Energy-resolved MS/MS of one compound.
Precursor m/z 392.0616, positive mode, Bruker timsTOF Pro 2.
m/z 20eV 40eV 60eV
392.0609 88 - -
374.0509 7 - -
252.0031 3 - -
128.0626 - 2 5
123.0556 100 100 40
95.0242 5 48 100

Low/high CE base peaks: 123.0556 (C6H7N2O+) / 95.0242 (C4H3N2O+).
How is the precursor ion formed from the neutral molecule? [M+H]+. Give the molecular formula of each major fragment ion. 123.0556 C6H7N2O+, 95.0242 C4H3N2O+. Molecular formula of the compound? C17H18BrN3O3. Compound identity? rac-(3R,4S)-4-(4-bromophenyl)-1-(1-ethyl-1H-pyrazole-4-carbonyl)pyrrolidine-3-carboxylic acid. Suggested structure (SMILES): CCn1cc(C(=O)N2CC(C(=O)O)C(c3ccc(Br)cc3)C2)cn1.
